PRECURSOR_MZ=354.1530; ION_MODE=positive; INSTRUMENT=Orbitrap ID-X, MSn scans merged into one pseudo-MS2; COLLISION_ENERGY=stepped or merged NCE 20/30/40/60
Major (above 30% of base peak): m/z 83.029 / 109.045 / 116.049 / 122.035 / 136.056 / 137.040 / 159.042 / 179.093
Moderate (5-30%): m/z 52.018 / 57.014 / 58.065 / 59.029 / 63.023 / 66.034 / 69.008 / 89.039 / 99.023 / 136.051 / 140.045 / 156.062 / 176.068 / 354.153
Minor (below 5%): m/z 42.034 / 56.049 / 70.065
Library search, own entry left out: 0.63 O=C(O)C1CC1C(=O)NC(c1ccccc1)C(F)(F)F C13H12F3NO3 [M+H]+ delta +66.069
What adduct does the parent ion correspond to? [M+H]+
exact_mass_neutral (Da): 353.1463
Formula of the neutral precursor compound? C16H18F3N5O
Main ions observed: 179.093 C8H11N4O+, 159.042 C8H6F3+, 156.062 C8H8F2N+, 136.056 C8H7FN+, 122.035 C5H4N3O+, 116.049 C8H6N+, 109.045 C7H6F+, 89.039 C7H5+
Give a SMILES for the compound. CN1CCn2nc(NC(=O)NCc3ccccc3C(F)(F)F)cc2C1
